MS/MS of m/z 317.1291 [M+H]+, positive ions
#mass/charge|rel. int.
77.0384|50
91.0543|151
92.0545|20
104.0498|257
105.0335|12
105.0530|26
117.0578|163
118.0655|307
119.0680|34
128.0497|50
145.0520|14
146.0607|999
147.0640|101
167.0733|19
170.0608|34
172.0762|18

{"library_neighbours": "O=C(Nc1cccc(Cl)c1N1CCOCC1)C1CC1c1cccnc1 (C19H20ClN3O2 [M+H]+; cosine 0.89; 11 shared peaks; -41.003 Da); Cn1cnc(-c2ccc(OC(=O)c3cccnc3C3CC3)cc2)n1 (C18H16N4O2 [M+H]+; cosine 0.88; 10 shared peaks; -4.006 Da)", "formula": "C20H16N2O2", "fragments": "146.0607 C9H8NO+; 118.0655 C8H8N+; 117.0578 C8H7N+", "diagnostic_ions": "77.0384 = phenyl", "smiles": "Cc1oc(-c2ccccc2)nc1COc1ccc2ncccc2c1", "instrument": "Bruker timsTOF Pro 2", "collision_energy": "60 eV", "ccs": "180.7"}
